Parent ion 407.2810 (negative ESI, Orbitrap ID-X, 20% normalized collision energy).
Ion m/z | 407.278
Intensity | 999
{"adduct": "[M-H]-", "formula": "C24H40O5"}
